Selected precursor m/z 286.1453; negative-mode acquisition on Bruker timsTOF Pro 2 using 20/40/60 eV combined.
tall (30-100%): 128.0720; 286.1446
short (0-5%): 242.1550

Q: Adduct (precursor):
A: [M-H]-
Q: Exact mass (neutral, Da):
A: 287.1521
Q: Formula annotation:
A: C17H21NO3
Q: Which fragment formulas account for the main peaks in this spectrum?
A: 242.1550 C16H20NO-, 128.0720 C6H10NO2-
Q: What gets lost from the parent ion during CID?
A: CO2 (carbon dioxide) to 242.1550
Q: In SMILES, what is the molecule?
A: O=C(O)C1CCCCN1C(=O)CC1CCc2ccccc21
